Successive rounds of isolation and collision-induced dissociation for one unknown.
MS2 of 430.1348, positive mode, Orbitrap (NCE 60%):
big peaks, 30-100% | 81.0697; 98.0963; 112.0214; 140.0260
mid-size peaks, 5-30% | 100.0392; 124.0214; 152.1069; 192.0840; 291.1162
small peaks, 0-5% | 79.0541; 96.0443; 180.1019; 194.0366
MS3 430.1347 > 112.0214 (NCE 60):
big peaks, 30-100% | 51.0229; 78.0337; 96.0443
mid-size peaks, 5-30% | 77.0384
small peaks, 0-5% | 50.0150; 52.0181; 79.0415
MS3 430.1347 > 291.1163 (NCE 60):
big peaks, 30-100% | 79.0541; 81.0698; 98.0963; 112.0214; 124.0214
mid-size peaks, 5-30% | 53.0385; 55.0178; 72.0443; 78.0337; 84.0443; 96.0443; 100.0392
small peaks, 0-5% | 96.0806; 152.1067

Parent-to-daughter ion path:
C22H25ClN3O2S+ -(C17H19ClN2O2)-> C5H6NS+
C22H25ClN3O2S+ -(C7H6ClN)-> C15H19N2O2S+
How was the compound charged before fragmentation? [M+H]+
MolecularFormula: C22H24ClN3O2S
SMILES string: O=C(C1CC(=O)N(c2ccc(Cl)cc2)C1)N1CCC(CSc2ccccn2)CC1
